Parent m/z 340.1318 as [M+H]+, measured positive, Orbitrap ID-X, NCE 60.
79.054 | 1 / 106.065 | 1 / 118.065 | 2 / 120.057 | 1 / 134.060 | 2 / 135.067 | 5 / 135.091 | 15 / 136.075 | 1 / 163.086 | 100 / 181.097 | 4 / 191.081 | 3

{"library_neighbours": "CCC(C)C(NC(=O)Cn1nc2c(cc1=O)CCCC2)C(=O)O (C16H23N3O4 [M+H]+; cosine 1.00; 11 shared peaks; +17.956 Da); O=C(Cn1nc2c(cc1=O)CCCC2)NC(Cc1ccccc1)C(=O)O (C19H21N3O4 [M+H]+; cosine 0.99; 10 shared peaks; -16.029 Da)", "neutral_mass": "339.1253", "formula": "C15H21N3O4S", "fragments": "163.086 C9H11N2O+, 135.091 C8H11N2+, 135.067 C8H9NO+", "smiles": "O=C(Cn1nc2c(cc1=O)CCCC2)NC(CCSC)C(=O)O"}
